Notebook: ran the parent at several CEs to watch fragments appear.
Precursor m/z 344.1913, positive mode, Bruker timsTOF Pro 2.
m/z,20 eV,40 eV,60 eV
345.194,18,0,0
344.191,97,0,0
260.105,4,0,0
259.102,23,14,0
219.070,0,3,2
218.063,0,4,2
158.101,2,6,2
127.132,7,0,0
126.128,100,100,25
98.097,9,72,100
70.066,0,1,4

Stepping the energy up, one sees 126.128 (C8H16N+) lose its lead to 98.097 (C6H12N+).
Ionization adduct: [M+H]+. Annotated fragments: 259.102 C13H15N4S+; 126.128 C8H16N+; 98.097 C6H12N+. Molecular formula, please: C18H25N5S. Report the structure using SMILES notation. c1ccncc1-c1nnc(SCCCN2CCCCC2)n1CC=C.
